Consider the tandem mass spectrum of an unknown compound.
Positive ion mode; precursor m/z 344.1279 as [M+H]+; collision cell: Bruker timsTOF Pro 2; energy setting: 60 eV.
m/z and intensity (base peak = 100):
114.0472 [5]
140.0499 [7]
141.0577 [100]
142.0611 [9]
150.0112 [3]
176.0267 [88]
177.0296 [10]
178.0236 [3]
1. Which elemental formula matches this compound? C17H18ClN5O
2. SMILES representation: COC1CC(c2ncn[nH]2)N(Cc2ccc(Cl)c3cccnc23)C1
